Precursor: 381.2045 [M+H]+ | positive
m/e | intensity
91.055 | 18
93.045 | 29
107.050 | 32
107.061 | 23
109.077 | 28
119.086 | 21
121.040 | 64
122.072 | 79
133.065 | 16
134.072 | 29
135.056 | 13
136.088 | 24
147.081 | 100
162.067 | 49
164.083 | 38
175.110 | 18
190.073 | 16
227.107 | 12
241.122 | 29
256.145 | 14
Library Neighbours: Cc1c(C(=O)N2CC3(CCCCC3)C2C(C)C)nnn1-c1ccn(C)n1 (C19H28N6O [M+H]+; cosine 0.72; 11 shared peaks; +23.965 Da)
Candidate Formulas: C17H25FN6O3 (0.0 ppm), C20H24N6O2 (+3.0 ppm), C18H34FO3PS (+5.8 ppm), C21H29FO5 (-7.0 ppm), C17H30F2N2O3S (+7.1 ppm); 62 CHNOPSFCl formulas within 10 ppm
Formula: C20H24N6O2
Fragments: 164.083 C8H10N3O+; 162.067 C8H8N3O+; 147.081 C10H11O+; 119.086 C9H11+; 107.050 C7H7O+
Groups: amide, benzene ring, pyrrolidine, pyrazole
Smiles: CCOc1ccc(C2CCCN2C(=O)c2nnn(-c3ccn(C)n3)c2C)cc1
Instrument: Bruker timsTOF Pro 2
Collision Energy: 40 eV
Ccs: 197.3
